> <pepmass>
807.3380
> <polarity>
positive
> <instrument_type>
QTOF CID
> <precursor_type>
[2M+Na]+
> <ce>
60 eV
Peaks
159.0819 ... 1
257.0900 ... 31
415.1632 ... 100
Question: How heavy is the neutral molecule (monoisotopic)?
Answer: 392.1736
Question: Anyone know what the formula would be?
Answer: C23H24N2O4
Question: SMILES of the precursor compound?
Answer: Cc1c(C(C)NC(=O)COc2cccc(NC(=O)C3CC3)c2)oc2ccccc12
